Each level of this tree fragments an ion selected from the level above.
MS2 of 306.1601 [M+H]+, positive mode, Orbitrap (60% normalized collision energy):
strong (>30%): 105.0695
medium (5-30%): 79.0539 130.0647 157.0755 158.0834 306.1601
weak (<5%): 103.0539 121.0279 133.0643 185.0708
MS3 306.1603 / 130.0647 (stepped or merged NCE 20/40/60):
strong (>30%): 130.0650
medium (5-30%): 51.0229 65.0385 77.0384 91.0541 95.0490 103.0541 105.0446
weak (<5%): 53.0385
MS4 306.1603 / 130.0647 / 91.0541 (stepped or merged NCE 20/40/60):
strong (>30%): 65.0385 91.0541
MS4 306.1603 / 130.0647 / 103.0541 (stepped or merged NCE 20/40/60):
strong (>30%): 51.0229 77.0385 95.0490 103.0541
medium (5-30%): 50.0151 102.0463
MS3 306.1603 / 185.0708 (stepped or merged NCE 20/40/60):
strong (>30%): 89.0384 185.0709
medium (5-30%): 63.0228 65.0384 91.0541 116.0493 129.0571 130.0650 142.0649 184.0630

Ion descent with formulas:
C19H20N3O+, minus C10H12N2O gives C9H8N+, minus C2HN gives C7H7+
C19H20N3O+, minus C10H12N2O gives C9H8N+, minus CHN gives C8H7+
C19H20N3O+, minus C8H11N gives C11H9N2O+
Which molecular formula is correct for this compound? C19H19N3O. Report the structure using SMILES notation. Cc1ccc(C)c(C(=O)NCc2ccc(-n3ccnc3)cc2)c1. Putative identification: N-{[4-(1H-IMIDAZOL-1-YL)PHENYL]METHYL}-2,5-DIMETHYLBENZAMIDE.
